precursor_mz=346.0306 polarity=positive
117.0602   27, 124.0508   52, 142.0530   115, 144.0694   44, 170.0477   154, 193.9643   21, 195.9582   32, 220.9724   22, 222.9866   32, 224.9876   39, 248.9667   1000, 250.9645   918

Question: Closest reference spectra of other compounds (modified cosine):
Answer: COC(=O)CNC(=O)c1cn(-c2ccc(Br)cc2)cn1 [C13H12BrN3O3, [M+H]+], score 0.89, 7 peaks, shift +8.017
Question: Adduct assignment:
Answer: [M+H]+
Question: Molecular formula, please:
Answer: C14H12BrN5O
Question: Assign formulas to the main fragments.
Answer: 248.9667 C10H6BrN2O+, 170.0477 C8H4N5+, 142.0530 C9H6N2+
Question: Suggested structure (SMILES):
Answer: Cn1nccc1NC(=O)c1cn(-c2ccc(Br)cc2)cn1
Question: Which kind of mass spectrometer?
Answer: Bruker timsTOF Pro 2
Question: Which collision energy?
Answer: 40 eV
Question: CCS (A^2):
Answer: 178.8
